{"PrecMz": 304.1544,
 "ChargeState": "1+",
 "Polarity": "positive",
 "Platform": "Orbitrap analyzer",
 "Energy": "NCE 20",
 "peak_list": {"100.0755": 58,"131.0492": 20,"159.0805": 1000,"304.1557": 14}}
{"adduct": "[M+H]+", "neutral_mass": "303.1471", "candidate_formulas": "C17H21NO4 (+0.2 ppm), C9H23ClFN5O3 (-0.7 ppm), C12H24F3NO2S (-2.8 ppm); 13 CHNOPSFCl formulas within 5 ppm", "formula": "C17H21NO4", "fragments": "159.0805 C11H11O+; 100.0755 C5H10NO+", "smiles": "C1(c2ccc(C(=O)NC3(C(=O)O)CCOCC3)cc2)CCC1"}
